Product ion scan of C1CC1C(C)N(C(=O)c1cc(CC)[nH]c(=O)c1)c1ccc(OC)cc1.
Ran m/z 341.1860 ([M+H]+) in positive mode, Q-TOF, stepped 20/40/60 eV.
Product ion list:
m/z 77.039 I 5 "C6H5+", m/z 79.054 I 6 "C6H7+", m/z 94.065 I 4 "C6H8N+", m/z 105.057 I 6 "C7H7N+", m/z 108.045 I 4 "C6H6NO+", m/z 122.061 I 18 "C7H8NO+", m/z 123.068 I 63 "C7H9NO+", m/z 150.055 I 15 "C8H8NO2+", m/z 255.113 I 6 "C15H15N2O2+", m/z 257.093 I 3 "C14H13N2O3+", m/z 273.124 I 57 "C15H17N2O3+", m/z 341.187 I 100 "C20H25N2O3+"
Ion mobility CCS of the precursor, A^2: 186.9
